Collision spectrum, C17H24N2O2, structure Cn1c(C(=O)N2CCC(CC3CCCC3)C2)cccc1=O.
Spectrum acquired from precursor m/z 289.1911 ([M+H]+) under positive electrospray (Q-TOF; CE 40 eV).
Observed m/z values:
large [over 30%]: 289.1915 [C17H25N2O2+], 108.0451 [C6H6NO+] | medium [5 to 30%]: 165.0668 [C8H9N2O2+], 152.1441 [C10H18N+], 150.0434 [C7H6N2O2+], 136.0402 [C7H6NO2+], 110.0609 [C6H8NO+], 95.0859 [C7H11+], 80.0499 [C5H6N+] | small [up to 5%]: 180.1391 [C11H18NO+], 138.0557 [C7H8NO2+], 81.0702 [C6H9+]
Ion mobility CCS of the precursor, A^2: 178.5
